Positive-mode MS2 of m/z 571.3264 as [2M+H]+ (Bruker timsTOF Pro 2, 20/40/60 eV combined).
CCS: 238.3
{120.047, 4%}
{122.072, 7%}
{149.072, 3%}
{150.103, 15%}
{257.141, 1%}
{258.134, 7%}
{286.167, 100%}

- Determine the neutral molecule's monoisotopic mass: 285.1590
- Empirical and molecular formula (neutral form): C15H19N5O
- Determine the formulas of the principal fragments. 286.167 C15H20N5O+; 258.134 C13H16N5O+; 150.103 C8H12N3+
- How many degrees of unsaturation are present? 9
- Annotation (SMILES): Cc1cncc(C(=O)NCc2nnc(C3CCC3)n2C)c1
